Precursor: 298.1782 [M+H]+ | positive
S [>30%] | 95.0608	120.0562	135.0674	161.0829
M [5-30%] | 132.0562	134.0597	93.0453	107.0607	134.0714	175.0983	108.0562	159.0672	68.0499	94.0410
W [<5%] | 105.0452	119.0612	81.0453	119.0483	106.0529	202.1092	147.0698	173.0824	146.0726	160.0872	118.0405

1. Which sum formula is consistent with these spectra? C15H19N7
2. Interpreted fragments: 135.0674 C6H7N4+, 120.0562 C6H6N3+, 95.0608 C5H7N2+
3. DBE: 10
4. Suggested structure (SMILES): C1C(Nc2ccc3nccn3n2)CCN1Cc1c[nH]nc1C
5. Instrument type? Bruker timsTOF Pro 2
6. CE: 60 eV
7. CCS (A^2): 177.3
